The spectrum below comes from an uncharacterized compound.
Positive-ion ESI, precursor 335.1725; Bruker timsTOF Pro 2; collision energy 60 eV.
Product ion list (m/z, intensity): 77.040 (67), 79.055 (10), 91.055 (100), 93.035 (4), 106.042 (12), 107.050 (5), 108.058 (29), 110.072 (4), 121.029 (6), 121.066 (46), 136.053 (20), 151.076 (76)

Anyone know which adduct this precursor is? [M+H]+
Deduce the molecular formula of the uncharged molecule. C16H22N4O4
SMILES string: COCCn1ccc(NC(=O)NCc2cc(OC)cc(OC)c2)n1
